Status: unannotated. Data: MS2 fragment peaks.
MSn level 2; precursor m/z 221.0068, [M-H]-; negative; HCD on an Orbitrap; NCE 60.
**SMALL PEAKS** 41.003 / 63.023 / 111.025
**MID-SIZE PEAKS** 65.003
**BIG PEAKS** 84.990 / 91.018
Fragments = 91.018 C6H3O-, 84.990 CF3O-
Formula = C8H5F3O4
Rdbe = 5
Groups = carboxylic acid, phenol, benzene ring, trifluoromethyl
Smiles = O=C(O)c1cccc(O)c1OC(F)(F)F
Name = 3-hydroxy-2-(trifluoromethoxy)benzoic acid
